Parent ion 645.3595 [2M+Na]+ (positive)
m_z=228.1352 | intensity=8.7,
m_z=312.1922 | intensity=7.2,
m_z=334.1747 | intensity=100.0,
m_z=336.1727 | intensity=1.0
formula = C15H25N3O4
precursor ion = C30H50N6NaO8+
smiles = CC(C)(C)C(=O)N1CCN(C(=O)CCN2CCOC2=O)CC1
instrument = Bruker timsTOF Pro 2
collision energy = 40 eV
ccs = 243.0
